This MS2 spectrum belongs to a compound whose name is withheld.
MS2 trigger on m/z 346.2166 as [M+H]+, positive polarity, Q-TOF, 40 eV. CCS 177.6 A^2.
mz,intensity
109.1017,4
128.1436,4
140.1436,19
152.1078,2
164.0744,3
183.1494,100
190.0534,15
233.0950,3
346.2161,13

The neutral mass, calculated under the [M+H]+ assumption, is 346.2166 - 1.0073 = 345.2093 Da.
My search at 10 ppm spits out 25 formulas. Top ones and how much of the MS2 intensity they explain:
C14H25F2N7O +1.3 ppm, 97%
C16H31N3O3S +2.1 ppm, 97%
C16H28FN3O4 +8.5 ppm, 87%
C13H27N7O4 -9.1 ppm, 85%
C12H27N9OS +9.8 ppm, 85%
Coverage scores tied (C16H31N3O3S, C14H25F2N7O); formula set to C16H31N3O3S (+2.1 ppm, RDBE 3).
Proposed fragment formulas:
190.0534 C7H12NO3S+, loss of C9H20N2
183.1494 C10H19N2O+, loss of C6H13NO2S
140.1436 C9H18N+, loss of C7H14N2O3S
128.1436 C8H18N+, loss of C8H14N2O3S
109.1017 C8H13+, loss of C8H19N3O3S
Proposed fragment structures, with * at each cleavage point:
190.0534 *C(=O)N1CCS(=O)(=O)CC(C)C1
183.1494 *C(=O)NCC1N(C)CCCC1(C)C
140.1436 *CC1N(C)CCCC1(C)C
128.1436 *C1N(C)CCCC1(C)C
Compound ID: 6-methyl-1,1-dioxo-N-[(1,3,3-trimethylpiperidin-2-yl)methyl]-1lambda6,4-thiazepane-4-carboxamide; molecular formula C16H31N3O3S; SMILES CC1CN(C(=O)NCC2N(C)CCCC2(C)C)CCS(=O)(=O)C1
FYI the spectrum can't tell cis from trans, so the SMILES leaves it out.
